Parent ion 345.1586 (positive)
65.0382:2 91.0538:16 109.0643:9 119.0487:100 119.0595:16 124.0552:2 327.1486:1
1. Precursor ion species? [M+H]+
2. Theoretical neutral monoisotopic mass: 344.1525
3. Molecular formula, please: C22H20N2O2
4. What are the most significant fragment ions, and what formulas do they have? 119.0595 C7H7N2+; 119.0487 C8H7O+; 91.0538 C7H7+
5. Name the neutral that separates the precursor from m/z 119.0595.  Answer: C15H14O2
6. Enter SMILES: Cc1ccc(C(=O)Nc2cccc(NC(=O)c3ccc(C)cc3)c2)cc1
7. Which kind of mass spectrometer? Orbitrap ID-X
8. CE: 60% (normalized)
